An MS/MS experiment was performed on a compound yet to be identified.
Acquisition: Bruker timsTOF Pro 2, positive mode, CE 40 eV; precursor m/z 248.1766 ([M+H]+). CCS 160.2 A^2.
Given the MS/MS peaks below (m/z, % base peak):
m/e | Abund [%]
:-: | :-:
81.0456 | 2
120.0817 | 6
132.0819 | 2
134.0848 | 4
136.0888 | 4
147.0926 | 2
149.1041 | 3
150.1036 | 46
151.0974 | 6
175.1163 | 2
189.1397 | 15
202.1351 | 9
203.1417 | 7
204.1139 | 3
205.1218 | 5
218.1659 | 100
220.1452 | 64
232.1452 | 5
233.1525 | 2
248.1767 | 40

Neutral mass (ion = [M+H]+): 248.1766 - 1.0073 = 247.1693 Da.
Candidates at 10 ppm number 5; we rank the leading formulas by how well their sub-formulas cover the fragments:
C14H21N3O +3.5 ppm, 96%
C11H22FN3O2 -1.1 ppm, 70%
C7H18FN9 +9.7 ppm, 60%
The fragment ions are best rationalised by C14H21N3O (delta +3.5 ppm, RDBE 6).
Peak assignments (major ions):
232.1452 C13H18N3O+, loss of CH4
220.1452 C12H18N3O+, loss of ethylene (C2H4)
218.1659 C13H20N3+, loss of formaldehyde (CH2O)
205.1218 C11H15N3O+, loss of C3H7
202.1351 C12H16N3+, loss of C2H6O
189.1397 C12H17N2+, loss of C2H5NO
150.1036 C8H12N3+, loss of C6H10O
Explained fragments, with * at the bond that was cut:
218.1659 *CC1(*)CCN(c2ccnc(C(C)C)n2)CC1
205.1218 *c1nccc(N2CCC3(CCO3)CC2)n1
202.1351 *C1(*)CCN(c2ccnc(C(C)C)n2)CC1
The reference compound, CC(C)c1nccc(N2CCC3(CCO3)CC2)n1, has the formula C14H21N3O.
